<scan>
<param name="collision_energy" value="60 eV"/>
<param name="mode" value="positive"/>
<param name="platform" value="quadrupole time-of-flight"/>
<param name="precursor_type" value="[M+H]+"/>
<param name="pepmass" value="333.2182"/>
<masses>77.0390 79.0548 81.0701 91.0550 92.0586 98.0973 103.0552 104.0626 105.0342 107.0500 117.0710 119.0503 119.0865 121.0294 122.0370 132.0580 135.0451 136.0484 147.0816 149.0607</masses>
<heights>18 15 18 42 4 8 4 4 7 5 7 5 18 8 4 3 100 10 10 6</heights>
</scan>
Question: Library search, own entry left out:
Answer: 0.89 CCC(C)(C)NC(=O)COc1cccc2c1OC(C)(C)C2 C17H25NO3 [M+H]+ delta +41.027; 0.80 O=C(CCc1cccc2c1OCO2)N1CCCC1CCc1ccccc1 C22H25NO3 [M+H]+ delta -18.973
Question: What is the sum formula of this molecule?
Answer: C19H28N2O3
Question: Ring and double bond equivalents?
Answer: 7
Question: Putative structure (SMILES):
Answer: c1c(C(C)(C)CNC2CCC(NC(C)=O)CC2)ccc2c1OCO2
